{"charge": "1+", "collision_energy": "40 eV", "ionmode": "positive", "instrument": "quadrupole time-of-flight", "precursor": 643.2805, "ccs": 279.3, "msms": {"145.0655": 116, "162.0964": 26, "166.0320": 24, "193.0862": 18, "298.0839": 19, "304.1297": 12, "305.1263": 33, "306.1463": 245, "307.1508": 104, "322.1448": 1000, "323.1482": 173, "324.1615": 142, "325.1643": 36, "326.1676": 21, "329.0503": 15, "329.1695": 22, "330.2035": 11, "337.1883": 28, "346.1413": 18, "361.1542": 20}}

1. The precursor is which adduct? [2M+H]+
2. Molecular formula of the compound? C20H19NO3
3. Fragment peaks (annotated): 322.1448 C20H20NO3+; 306.1463 C20H20NO2+; 145.0655 C10H9O+
4. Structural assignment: O=C(Nc1ccc(C2CC2C(=O)O)cc1)c1ccc2c(c1)CCC2
5. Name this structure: rac-(1R,2R)-2-[4-(2,3-dihydro-1H-indene-5-amido)phenyl]cyclopropane-1-carboxylic acid
